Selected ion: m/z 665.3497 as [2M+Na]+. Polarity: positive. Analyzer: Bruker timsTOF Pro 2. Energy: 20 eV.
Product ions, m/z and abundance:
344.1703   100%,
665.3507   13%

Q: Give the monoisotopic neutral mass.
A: 321.1801
Q: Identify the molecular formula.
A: C15H23N5O3
Q: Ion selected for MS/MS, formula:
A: C30H46N10NaO6+
